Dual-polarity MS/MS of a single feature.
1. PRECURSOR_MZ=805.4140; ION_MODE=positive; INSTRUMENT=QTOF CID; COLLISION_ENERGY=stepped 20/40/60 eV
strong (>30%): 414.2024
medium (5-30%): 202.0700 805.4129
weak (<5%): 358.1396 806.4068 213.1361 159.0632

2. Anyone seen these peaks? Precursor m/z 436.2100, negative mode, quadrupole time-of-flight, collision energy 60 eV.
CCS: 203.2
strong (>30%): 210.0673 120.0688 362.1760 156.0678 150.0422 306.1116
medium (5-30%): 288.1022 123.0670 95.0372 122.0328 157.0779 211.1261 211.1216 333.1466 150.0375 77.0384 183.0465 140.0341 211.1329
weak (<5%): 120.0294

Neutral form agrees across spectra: 391.2124 from 805.4140 as [2M+Na]+; 391.2118 from 436.2100 as [M+HCOO]-.
Question: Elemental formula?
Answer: C21H25N7O
Question: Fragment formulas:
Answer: from the [M+HCOO]- precursor, 362.1760 C19H20N7O-, 306.1116 C15H12N7O-, 210.0673 C12H8N3O-, 150.0422 C5H4N5O-, 123.0670 C5H7N4-
Question: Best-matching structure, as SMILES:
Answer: n1c(C(=O)N2CC(C)(C)C2c2nccn2Cc2ccccc2)nn2c1NCCC2
